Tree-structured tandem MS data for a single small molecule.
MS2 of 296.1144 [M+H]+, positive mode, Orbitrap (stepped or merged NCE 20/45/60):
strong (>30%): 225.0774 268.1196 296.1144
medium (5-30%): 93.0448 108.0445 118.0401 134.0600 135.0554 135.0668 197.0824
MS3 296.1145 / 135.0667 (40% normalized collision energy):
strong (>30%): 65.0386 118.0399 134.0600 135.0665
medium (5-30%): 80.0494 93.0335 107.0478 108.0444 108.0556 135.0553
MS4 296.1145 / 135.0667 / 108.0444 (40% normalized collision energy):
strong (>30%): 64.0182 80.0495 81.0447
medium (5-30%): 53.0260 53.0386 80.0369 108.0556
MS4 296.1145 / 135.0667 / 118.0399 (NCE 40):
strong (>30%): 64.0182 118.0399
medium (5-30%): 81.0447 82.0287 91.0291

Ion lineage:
C15H14N5O2+, minus C9H7NO2 gives C6H7N4+, minus H3N gives C6H4N3+
State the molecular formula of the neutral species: C15H13N5O2. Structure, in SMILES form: CC1Oc2ccc(Nc3ncnc4[nH]ccc34)cc2NC1=O. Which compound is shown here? 2-methyl-6-({7H-pyrrolo[2,3-d]pyrimidin-4-yl}amino)-3,4-dihydro-2H-1,4-benzoxazin-3-one.
